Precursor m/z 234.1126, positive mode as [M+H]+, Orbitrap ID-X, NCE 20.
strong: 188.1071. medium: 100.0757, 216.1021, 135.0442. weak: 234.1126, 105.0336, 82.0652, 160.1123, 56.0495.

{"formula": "C13H15NO3", "smiles": "O=C(O)C(c1ccccc1)N1CCCCC1=O"}
